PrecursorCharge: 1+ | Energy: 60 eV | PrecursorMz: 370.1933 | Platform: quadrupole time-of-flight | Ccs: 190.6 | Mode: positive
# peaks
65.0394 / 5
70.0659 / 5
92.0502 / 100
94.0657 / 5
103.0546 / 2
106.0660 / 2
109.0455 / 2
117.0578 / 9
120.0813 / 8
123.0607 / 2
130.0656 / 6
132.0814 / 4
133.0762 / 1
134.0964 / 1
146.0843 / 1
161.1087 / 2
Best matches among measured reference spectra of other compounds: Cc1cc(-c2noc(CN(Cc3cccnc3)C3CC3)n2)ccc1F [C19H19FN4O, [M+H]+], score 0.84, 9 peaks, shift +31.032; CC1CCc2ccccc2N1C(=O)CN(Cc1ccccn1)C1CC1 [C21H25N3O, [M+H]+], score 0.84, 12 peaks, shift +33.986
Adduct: [M+H]+
Exact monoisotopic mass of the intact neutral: 369.1853
Which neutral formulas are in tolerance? C18H25F2N3O3 (-1.0 ppm), C21H24FN3O2 (+2.1 ppm), C19H29FNO3P (-2.4 ppm), C13H29ClFN7S (-4.7 ppm), C20H32ClNOS (-8.9 ppm); 52 CHNOPSFCl formulas within 10 ppm
From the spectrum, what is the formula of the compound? C21H24FN3O2
Elemental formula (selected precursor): C21H25FN3O2+
Enter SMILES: O=C(CN(Cc1cccnc1)C1CC1)N1CCOC(c2ccc(F)cc2)C1
Common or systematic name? 2-{cyclopropyl[(pyridin-3-yl)methyl]amino}-1-[2-(4-fluorophenyl)morpholin-4-yl]ethan-1-one
